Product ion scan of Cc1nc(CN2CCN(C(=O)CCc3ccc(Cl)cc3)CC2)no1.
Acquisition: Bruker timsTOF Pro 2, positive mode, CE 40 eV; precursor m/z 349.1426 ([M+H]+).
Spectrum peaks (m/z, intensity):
(99.093,100%) C5H11N2+ | (125.016,55%) C7H6Cl+ | (139.032,44%) C8H8Cl+ | (265.111,26%) C14H18ClN2O+ | (236.084,21%) C13H15ClNO+ | (210.069,20%) C11H13ClNO+ | (103.055,6%) C8H7+ | (84.069,5%) C4H8N2+ | (70.067,4%) C4H8N+ | (82.066,4%) C5H8N+ | (97.077,3%) C5H9N2+ | (83.061,2%) C4H7N2+
Ion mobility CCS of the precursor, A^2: 177.6
